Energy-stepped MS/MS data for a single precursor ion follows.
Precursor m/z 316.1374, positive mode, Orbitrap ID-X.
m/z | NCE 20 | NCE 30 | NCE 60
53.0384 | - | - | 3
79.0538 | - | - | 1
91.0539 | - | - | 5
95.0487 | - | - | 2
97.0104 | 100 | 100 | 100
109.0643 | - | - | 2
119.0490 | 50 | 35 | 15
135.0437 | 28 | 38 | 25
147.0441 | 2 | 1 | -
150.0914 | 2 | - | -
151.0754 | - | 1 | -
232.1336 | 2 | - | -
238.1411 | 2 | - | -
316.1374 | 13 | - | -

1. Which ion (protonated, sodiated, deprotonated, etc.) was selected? [M+H]+
2. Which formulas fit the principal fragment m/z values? 119.0490 C8H7O+; 97.0104 C5H5S+
3. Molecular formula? C18H21NO2S
4. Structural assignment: Cc1ccccc1C(=O)N(Cc1cccs1)C1CCOCC1
